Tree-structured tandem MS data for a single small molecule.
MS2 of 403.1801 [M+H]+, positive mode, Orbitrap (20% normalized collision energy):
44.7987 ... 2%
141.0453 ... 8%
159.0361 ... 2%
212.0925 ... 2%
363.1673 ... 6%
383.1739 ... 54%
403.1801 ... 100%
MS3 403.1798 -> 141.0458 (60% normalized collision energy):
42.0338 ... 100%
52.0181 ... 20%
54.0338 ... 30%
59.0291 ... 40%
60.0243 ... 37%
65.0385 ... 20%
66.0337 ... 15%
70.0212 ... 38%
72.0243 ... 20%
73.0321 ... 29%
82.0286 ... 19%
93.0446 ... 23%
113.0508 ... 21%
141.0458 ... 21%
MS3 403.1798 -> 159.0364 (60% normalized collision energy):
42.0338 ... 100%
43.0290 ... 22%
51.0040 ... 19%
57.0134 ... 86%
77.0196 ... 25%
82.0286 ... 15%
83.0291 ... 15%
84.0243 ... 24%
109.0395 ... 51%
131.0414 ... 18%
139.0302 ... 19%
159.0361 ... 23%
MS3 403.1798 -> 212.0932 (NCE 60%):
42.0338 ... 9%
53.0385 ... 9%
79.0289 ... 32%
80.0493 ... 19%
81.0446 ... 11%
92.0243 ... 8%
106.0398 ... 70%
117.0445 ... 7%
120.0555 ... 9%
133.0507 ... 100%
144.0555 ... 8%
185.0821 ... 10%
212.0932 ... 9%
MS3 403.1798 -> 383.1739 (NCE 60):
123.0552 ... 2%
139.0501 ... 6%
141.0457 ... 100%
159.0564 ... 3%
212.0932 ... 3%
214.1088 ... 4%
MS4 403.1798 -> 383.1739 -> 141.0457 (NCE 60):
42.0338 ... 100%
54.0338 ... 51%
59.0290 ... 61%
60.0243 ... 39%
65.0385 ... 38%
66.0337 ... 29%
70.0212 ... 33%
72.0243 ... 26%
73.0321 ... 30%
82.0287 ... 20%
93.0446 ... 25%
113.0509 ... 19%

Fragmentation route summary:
C18H21F2N8O+ -(C12H15FN6)-> C6H6FN2O+
C18H21F2N8O+ -(C12H16N6)-> C6H5F2N2O+
C18H21F2N8O+ -(C7H11F2N3O)-> C11H10N5+
C18H21F2N8O+ -(FH)-> C18H20FN8O+ -(C12H14N6)-> C6H6FN2O+
Formula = C18H20F2N8O
Smiles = Cn1cc(C(=O)N2CC3CN(c4ncnc5c4ncn5C)CC3C2)c(C(F)F)n1
